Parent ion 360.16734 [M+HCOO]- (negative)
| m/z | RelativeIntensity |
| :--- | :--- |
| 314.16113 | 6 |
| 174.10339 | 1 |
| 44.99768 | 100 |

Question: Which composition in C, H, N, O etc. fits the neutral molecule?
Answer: C16H21N5O2
Question: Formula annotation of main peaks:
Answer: 314.16113 C16H20N5O2-
Question: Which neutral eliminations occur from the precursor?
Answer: CH2O2 (formic acid from the adduct) to 314.16113
Question: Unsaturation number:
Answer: 9
Question: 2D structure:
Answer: C1CCC(C(N)=O)N1C(=O)c1ccc2nc(C(C)(C)C)cn2n1
Question: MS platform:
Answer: Orbitrap ID-X
Question: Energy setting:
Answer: NCE 15
